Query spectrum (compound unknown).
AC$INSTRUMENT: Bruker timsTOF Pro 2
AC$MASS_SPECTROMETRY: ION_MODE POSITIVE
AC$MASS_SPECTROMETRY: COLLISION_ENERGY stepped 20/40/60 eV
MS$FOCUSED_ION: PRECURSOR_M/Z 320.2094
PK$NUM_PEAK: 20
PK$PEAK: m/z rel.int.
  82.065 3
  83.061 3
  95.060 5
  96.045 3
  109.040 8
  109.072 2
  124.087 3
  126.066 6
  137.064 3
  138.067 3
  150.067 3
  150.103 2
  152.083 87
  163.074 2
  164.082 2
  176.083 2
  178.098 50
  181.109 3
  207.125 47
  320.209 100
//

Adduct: [M+H]+
Formula: C16H25N5O2
Smiles: N1(c2nccc(OC)n2)CCN(CC(=O)NCC2CCC2)CC1
